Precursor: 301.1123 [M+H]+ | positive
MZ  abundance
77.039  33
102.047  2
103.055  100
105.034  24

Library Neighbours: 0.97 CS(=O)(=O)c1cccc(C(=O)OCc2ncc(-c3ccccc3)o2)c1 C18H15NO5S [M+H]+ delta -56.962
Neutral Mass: 300.1045
Formula: C15H16N4OS
Smiles: CC(C)c1nc(SCc2ncc(-c3ccccc3)o2)n[nH]1
Instrument: Bruker timsTOF Pro 2
Collision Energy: 60 eV
Ccs: 174.6
